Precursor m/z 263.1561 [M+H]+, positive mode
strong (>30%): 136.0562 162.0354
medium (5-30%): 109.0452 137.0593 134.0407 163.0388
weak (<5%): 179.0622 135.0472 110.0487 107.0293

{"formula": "C15H19FN2O", "fragments": "162.0354 C9H5FNO+; 136.0562 C8H7FN+; 109.0452 C7H6F+", "smiles": "CC(NC(=O)c1c[nH]c2cc(F)ccc12)C(C)(C)C", "instrument": "Bruker timsTOF Pro 2", "collision_energy": "40 eV", "ccs": "163.8"}
